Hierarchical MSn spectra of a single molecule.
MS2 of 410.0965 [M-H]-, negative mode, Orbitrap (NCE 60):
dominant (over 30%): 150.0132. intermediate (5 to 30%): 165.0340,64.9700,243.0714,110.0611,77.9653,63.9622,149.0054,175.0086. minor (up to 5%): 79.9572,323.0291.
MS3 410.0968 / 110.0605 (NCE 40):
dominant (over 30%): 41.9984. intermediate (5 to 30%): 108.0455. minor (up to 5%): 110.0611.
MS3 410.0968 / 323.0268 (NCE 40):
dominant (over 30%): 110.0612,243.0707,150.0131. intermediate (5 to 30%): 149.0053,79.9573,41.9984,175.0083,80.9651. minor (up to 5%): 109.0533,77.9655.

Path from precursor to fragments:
C16H20N5O4S2-, minus C10H12N4O3S2 gives C6H8NO-
C16H20N5O4S2-, minus C4H9NO gives C12H11N4O3S2-
{"formula": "C16H21N5O4S2", "smiles": "O=C(Nc1cccc2nsnc12)C1CCN(S(=O)(=O)N2CCOCC2)CC1", "name": "N-(2,1,3-BENZOTHIADIAZOL-4-YL)-1-(MORPHOLINE-4-SULFONYL)PIPERIDINE-4-CARBOXAMIDE"}
